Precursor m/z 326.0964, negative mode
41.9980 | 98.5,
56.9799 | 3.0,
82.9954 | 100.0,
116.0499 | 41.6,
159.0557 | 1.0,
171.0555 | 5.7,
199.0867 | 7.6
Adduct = [M-H]-
Formula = C17H17N3O2S
Fragments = 199.0867 C12H11N2O-; 171.0555 C10H7N2O-; 116.0499 C8H6N-; 82.9954 C4H3S-; 41.9980 CNO-
Diagnostic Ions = 41.9980 = cyanate
Rdbe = 11
Class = Indolecarboxylic acids and derivatives
Smiles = O=C(NCCCNC(=O)c1cccs1)c1cc2ccccc2[nH]1
Name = N-{3-[(thiophen-2-ylcarbonyl)amino]propyl}-1H-indole-2-carboxamide
Instrument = Orbitrap ID-X
Collision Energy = NCE 60
